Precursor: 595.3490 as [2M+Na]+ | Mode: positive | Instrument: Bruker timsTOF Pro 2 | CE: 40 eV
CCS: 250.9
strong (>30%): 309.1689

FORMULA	C16H22N4O
PRECURSOR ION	C32H44N8NaO2+
